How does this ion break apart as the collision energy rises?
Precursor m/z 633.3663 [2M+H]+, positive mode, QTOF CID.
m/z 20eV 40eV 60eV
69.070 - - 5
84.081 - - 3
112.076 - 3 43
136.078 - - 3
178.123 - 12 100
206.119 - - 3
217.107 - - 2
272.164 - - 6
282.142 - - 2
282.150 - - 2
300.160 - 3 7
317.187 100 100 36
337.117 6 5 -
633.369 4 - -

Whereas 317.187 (C18H25N2O3+) is the most intense fragment under gentle conditions, 178.123 (C11H16NO+) prevails under harsh ones.
Formula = C18H24N2O3
Smiles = COc1ccc2c(c1)CCCCN2C(=O)C1CCCCC(=O)N1
